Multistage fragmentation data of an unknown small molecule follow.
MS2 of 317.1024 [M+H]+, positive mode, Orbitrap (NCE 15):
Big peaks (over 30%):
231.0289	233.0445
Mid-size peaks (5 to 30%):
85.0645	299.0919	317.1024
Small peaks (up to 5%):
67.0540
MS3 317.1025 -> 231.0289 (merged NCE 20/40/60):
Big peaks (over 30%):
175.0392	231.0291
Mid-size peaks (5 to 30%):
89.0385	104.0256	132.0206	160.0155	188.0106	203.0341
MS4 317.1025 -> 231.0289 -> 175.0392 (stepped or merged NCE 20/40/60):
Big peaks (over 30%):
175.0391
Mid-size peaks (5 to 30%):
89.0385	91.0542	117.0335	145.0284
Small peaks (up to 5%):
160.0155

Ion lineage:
C17H17O6+ -(C5H10O)-> C12H7O5+ -(C2O2)-> C10H7O3+
- Formula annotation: C17H16O6
- Molecule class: Furanocoumarins
- Natural-product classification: Shikimates and Phenylpropanoids / Coumarins / Furocoumarins
- Structure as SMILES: C=C(C)C(O)COc1c2ccoc2c(OC)c2oc(=O)ccc12
- Name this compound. Apaensin
